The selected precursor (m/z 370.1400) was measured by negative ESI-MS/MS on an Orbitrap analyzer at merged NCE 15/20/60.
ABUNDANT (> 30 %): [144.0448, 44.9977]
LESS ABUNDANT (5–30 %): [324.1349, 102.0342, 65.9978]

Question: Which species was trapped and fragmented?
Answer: [M+HCOO]-
Question: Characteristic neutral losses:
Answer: CH2O2 (formic acid from the adduct) to 324.1349
Question: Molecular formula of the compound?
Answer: C18H19N3O3
Question: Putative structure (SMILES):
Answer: Cn1cccc1C(O)CCNC(=O)c1cc(-c2ccccc2)on1
